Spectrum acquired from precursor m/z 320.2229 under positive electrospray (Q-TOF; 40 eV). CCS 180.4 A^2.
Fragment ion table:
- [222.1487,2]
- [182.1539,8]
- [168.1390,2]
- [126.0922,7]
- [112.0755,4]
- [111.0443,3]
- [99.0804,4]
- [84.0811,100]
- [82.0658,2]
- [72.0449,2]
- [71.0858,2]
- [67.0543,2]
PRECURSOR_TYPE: [M+H]+. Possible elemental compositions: C19H29NO3 (+2.8 ppm), C17H26FN5 (-5.0 ppm), C16H33NO3S (-7.8 ppm), C14H27F2N5O (-8.6 ppm); 10 CHNOPSFCl formulas within 10 ppm. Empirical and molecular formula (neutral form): C19H29NO3. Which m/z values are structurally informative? 84.0811 = tetrahydropyridinium (piperidine type). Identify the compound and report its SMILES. CCOc1ccccc1OC1CCN(C(=O)CC(C)(C)C)CC1.
